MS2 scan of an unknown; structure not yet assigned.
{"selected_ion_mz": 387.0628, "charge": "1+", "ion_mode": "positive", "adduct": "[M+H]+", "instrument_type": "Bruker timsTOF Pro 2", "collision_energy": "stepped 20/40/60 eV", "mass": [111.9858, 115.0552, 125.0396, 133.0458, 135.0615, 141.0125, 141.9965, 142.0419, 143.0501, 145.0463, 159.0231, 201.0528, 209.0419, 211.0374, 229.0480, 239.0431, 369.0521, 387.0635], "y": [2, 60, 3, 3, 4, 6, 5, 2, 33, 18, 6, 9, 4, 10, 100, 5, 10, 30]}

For [M+H]+ the neutral molecule weighs 387.0628 - 1.0073 = 386.0555.
Even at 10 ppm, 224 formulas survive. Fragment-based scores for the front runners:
C18H11FN2O7 +1.3 ppm, 100%
C11H8F6N6O3 -1.8 ppm, 100%
C16H13F3N2O4S +1.8 ppm, 98%
Explained-intensity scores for C16H13F3N2O4S and C18H11FN2O7 are indistinguishable; the molecular formula is C16H13F3N2O4S (+1.8 ppm, RDBE 10).
Fragment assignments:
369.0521 C16H12F3N2O3S+, loss of water (H2O)
211.0374 C11H6F3O+, loss of C5H8N2O3S
201.0528 C10H8F3O+, loss of C6H6N2O3S
145.0463 C7H7F2O+, loss of C9H7FN2O3S
125.0396 C7H6FO+, loss of C9H8F2N2O3S
Interpreted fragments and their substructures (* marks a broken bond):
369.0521 *C(=O)c1csc(CNC(=O)C2CC2c2ccccc2OC(F)(F)F)n1
201.0528 *C1CC1c1ccccc1OC(F)(F)F
We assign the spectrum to 2-[({2-[2-(trifluoromethoxy)phenyl]cyclopropyl}formamido)methyl]-1,3-thiazole-4-carboxylic acid, formula C16H13F3N2O4S, SMILES O=C(O)c1csc(CNC(=O)C2CC2c2ccccc2OC(F)(F)F)n1.
